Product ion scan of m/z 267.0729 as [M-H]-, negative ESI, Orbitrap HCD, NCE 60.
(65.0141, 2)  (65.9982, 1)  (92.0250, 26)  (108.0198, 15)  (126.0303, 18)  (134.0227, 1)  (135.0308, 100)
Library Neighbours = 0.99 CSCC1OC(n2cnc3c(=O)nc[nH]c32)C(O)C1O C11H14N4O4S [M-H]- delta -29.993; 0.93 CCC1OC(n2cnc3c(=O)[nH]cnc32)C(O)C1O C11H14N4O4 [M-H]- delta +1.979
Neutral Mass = 268.0808
Formula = C10H12N4O5
Class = Purine nucleosides
Np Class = Carbohydrates; Nucleosides; Purine nucleos(t)ides
Groups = alcohol; imidazole; pyrimidine
Smiles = O=c1nc[nH]c2c1ncn2C1OC(CO)C(O)C1O
Name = inosine
